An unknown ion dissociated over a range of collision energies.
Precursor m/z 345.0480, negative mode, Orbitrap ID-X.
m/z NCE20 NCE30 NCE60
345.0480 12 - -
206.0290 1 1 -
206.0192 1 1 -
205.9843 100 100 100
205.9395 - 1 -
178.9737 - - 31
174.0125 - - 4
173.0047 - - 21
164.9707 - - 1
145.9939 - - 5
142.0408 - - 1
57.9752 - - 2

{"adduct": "[M-H]-", "fragments": "205.9843 C8H4N3S2-", "formula": "C15H14N4O2S2", "smiles": "C=CC1OCCC1NC(=O)Nc1nc2ccc3scnc3c2s1"}
